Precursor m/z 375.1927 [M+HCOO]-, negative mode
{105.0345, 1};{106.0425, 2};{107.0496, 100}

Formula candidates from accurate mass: C19H26N2O3 (+0.5 ppm), C14H27ClN6O (+3.1 ppm), C9H27FN8O2S (-5.1 ppm); 25 CHNOPSFCl formulas within 10 ppm
Top-ranked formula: C19H26N2O3
Suggested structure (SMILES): Cc1ccc(OCCNC(=O)C2CCCN(C(=O)C3CC3)C2)cc1
Identify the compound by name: 1-cyclopropanecarbonyl-N-[2-(4-methylphenoxy)ethyl]piperidine-3-carboxamide
Instrument: Bruker timsTOF Pro 2
CE: stepped 20/40/60 eV
Collision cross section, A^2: 196.4
